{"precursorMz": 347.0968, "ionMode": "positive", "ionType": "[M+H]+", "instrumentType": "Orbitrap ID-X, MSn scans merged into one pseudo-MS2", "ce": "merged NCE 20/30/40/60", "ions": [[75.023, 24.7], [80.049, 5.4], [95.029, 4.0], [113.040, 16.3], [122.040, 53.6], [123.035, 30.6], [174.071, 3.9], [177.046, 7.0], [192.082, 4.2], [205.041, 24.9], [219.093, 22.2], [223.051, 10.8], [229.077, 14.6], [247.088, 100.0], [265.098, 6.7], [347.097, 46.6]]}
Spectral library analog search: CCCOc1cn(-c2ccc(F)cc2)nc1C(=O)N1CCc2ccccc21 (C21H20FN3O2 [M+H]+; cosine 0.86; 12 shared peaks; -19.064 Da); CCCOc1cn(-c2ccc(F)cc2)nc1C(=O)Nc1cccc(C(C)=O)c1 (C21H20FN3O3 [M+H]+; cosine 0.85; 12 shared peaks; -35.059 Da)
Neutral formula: C16H15FN4O2S
In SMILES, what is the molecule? CCCOc1cn(-c2ccc(F)cc2)nc1C(=O)Nc1nccs1
